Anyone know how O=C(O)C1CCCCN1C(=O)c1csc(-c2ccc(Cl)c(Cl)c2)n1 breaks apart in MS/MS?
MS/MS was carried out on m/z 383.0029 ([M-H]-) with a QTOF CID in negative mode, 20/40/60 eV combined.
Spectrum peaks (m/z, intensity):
{"msms": {"383.003": [0.52, "C16H13Cl2N2O3S-"], "364.992": [0.09, "C16H11Cl2N2O2S-"], "339.013": [1.00, "C15H13Cl2N2OS-"], "311.018": [0.08, "C14H13Cl2N2S-"], "214.937": 0.03, "168.049": 0.48}}
CCS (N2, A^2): 193.7
